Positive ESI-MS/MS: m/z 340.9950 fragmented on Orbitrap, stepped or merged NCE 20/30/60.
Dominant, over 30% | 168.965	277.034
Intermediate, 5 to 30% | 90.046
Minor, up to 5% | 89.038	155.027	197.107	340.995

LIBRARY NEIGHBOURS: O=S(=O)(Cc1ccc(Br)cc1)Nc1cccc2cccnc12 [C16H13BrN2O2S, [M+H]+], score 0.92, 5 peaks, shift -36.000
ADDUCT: [M+H]+
FORMULA: C13H13BrN2O2S
SMILES: Cc1ccc(NS(=O)(=O)Cc2ccc(Br)cc2)nc1
